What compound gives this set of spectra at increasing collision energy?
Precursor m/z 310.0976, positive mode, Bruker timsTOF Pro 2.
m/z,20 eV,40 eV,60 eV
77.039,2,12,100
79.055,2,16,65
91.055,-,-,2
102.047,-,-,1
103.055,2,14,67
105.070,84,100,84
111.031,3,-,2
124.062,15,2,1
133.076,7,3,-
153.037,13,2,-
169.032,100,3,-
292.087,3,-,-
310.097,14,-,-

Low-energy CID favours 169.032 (C8H9O2S+), whereas high-energy CID favours 77.039 (C6H5+).
Q: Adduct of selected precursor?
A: [M+H]+
Q: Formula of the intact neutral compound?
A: C12H15N5O3S
Q: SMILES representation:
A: CNC(=O)c1nn[nH]c1NS(=O)(=O)c1ccc(C)c(C)c1
